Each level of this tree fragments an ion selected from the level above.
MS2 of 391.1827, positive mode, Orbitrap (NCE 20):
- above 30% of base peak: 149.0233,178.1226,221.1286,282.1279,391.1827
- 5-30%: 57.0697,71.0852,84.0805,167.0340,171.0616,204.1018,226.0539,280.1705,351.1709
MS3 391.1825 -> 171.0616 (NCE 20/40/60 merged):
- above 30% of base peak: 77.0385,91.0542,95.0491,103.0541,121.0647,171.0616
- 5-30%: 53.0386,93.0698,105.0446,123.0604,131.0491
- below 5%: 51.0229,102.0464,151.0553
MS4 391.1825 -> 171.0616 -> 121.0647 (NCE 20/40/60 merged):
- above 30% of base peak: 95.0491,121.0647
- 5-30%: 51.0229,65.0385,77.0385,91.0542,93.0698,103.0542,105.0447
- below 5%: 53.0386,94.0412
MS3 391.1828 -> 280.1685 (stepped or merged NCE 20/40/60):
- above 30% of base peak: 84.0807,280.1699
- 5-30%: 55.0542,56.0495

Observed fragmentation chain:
C21H25F2N2O3+ -(C12H16N2O2)-> C9H9F2O+ -(CF2)-> C8H9O+
1. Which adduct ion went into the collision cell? [M+H]+
2. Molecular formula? C21H24F2N2O3
3. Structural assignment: CC(NC(=O)N1CCC(c2ccc(O)cc2)CC1)c1cccc(OC(F)F)c1
